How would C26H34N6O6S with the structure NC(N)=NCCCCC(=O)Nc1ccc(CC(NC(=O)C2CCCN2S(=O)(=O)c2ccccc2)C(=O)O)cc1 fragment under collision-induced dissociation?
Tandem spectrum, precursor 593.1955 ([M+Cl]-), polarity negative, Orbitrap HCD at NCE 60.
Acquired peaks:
mz[63.9620]=16 <O2S-> / mz[118.0659]=18 <C8H8N-> / mz[141.0012]=100 <C6H5O2S-> / mz[162.0557]=16 <C9H8NO2-> / mz[182.0277]=39 / mz[205.1348]=7 <C12H17N2O-> / mz[329.1968]=7
